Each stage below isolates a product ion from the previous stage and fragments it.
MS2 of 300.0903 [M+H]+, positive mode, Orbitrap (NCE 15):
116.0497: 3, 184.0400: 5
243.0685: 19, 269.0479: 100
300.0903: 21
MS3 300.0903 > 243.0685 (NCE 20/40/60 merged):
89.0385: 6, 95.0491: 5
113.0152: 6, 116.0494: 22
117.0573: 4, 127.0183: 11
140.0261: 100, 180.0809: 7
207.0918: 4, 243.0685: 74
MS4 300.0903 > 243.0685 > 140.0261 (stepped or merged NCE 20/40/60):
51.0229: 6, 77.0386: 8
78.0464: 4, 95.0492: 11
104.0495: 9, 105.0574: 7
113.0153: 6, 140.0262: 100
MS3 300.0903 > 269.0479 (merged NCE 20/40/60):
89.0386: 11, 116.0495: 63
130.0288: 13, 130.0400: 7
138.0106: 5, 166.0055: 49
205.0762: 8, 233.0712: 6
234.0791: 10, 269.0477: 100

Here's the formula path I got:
C16H15ClN3O+ -(C2H3NO)-> C14H12ClN2+ -(C7H5N)-> C7H7ClN+
C16H15ClN3O+ -(CH5N)-> C15H10ClN2O+
formula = C16H14ClN3O
smiles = CNC(=O)c1cc(Cl)ccc1NCc1ccc(C#N)cc1
